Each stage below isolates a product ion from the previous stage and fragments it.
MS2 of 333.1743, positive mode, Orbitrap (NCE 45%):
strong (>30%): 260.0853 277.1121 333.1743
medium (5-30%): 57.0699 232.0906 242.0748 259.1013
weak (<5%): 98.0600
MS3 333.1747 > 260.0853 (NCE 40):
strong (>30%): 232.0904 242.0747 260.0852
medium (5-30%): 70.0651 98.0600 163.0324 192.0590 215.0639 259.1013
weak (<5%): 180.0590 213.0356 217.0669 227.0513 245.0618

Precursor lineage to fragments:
C17H25N4OS+ -(C4H11N)-> C13H14N3OS+
Q: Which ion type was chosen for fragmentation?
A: [M+H]+
Q: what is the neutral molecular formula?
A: C17H24N4OS
Q: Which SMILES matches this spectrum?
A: CCc1cc2c(N3CCC(C(=O)NC(C)(C)C)C3)ncnc2s1
Q: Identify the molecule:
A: N-tert-butyl-1-{6-ethylthieno[2,3-d]pyrimidin-4-yl}pyrrolidine-3-carboxamide
